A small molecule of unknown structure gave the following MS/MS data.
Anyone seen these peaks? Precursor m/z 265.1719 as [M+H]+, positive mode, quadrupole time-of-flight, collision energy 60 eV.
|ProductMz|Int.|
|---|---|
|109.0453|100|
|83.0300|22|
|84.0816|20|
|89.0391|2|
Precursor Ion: C15H22FN2O+
Diagnostic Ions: 109.0453 = fluorobenzyl
Formula: C15H21FN2O
Rdbe: 6
Groups: lactam, secondary amine, benzene ring, aryl fluoride
Smiles: CCC(NC1CCCCNC1=O)c1ccccc1F
Name: 3-{[1-(2-fluorophenyl)propyl]amino}azepan-2-one
